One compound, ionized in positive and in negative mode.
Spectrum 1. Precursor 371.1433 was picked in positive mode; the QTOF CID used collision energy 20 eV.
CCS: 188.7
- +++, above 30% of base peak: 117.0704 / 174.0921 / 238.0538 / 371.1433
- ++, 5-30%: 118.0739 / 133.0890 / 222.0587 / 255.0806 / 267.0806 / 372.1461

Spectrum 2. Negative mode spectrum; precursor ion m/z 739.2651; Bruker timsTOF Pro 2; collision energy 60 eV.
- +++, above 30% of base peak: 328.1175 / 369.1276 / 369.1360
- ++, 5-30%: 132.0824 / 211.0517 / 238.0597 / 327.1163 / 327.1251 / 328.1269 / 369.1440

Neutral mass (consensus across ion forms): 370.1360 from 371.1433 as [M+H]+, 370.1362 from 739.2651 as [2M-H]-
{"formula": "C20H22N2O3S", "fragments": "from the [M+H]+ precursor, 238.0538 C11H12NO3S+, 222.0587 C11H12NO2S+, 174.0921 C11H12NO+, 133.0890 C9H11N+, 117.0704 C9H9+", "smiles": "CC(=O)N1CCCc2ccc(S(=O)(=O)NCC3Cc4ccccc43)cc21"}
